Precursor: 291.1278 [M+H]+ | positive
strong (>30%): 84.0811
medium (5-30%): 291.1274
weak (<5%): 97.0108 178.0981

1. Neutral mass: 290.1201
2. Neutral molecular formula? C14H18N4OS
3. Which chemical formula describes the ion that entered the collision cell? C14H19N4OS+
4. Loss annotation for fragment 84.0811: C9H9N3OS
5. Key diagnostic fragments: 84.0811 = tetrahydropyridinium (piperidine type)
6. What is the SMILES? c1cn(C2CCCNC2)nc1C(=O)NCc1ccsc1
7. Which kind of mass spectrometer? Bruker timsTOF Pro 2
8. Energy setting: 20/40/60 eV combined
9. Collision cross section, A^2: 175.0
